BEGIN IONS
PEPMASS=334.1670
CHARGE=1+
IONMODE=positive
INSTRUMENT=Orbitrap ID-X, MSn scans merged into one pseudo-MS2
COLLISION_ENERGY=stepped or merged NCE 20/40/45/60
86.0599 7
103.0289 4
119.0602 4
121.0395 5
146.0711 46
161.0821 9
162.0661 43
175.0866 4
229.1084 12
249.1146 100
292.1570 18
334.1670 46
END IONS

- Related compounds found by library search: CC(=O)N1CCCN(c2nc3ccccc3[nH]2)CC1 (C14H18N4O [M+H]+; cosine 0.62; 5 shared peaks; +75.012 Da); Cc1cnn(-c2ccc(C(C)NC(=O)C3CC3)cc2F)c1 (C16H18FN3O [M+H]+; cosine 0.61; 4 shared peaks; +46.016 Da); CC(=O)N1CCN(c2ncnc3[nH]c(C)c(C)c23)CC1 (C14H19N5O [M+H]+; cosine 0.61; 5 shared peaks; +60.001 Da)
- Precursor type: [M+H]+
- Formulas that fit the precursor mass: C12H25F2NO7 (-0.6 ppm), C16H20FN5O2 (-1.1 ppm), C18H24ClN3O (-3.2 ppm), C19H27NS2 (+3.7 ppm), C15H27NO5S (-3.8 ppm); 19 CHNOPSFCl formulas within 5 ppm
- Molecular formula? C16H20FN5O2
- Give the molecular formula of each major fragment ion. 292.1570 C14H19FN5O+; 249.1146 C12H14FN4O+; 229.1084 C12H13N4O+; 175.0866 C10H11N2O+; 161.0821 C8H9N4+; 146.0711 C8H8N3+; 103.0289 C6H3N2+; 86.0599 C4H8NO+
- What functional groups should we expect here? amide; pyridine; piperazine
- What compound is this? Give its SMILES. c1(C(C)(C)F)nc(-c2ccnc(N3CCN(C(C)=O)CC3)c2)no1
